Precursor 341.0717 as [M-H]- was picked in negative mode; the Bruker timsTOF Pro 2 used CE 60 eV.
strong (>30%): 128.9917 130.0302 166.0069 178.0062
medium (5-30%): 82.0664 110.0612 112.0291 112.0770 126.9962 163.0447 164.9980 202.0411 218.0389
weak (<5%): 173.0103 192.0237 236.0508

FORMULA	C15H16ClFN2O4
SMILES	c1(Cl)ccc(F)c(C(=O)N2CC(C(=O)NC)CCC2C(=O)O)c1
